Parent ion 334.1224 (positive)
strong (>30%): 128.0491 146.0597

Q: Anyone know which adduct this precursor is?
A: [M+H]+
Q: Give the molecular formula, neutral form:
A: C16H19N3O3S
Q: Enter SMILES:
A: n1ccc2ccccc2c1C(=O)N1CCN(S(=O)(=O)CC)CC1
Q: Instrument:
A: Orbitrap ID-X
Q: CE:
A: 60% (normalized)
